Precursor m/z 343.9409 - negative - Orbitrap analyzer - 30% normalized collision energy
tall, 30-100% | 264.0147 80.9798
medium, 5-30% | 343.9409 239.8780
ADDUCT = [M-H]-
FORMULA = C12H12BrNO2S2
SMILES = Cc1ccccc1CNS(=O)(=O)c1ccc(Br)s1
